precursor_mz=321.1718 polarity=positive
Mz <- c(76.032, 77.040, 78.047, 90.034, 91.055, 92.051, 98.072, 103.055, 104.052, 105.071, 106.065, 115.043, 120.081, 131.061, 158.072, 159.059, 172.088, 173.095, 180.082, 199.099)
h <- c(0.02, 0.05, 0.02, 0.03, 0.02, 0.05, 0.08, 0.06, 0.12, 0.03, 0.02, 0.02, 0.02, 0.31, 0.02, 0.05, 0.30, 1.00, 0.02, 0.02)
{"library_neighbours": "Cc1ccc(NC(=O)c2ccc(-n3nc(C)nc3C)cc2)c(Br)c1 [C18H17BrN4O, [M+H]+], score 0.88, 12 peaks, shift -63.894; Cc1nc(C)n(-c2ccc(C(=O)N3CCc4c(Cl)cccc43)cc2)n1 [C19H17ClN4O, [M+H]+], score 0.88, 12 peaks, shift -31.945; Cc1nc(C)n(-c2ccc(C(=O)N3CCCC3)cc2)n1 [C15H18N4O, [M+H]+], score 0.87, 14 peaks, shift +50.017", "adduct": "[M+H]+", "neutral_mass": "320.1637", "candidate_formulas": "C19H20N4O (+2.5 ppm), C15H28O5S (-3.8 ppm), C11H24N6O3S (+4.6 ppm), C13H22F2N4O3 (-4.6 ppm), C14H26FN2O3P (-6.2 ppm); 30 CHNOPSFCl formulas within 10 ppm", "formula": "C19H20N4O", "fragments": "172.088 C10H10N3+, 104.052 C7H6N+, 98.072 C4H8N3+", "groups": "amide; benzene ring", "smiles": "Cc1nc(C)nn1-c1ccc(C(=O)Nc2cc(C)ccc2C)cc1", "instrument": "Bruker timsTOF Pro 2", "collision_energy": "60 eV", "ccs": "192.1"}
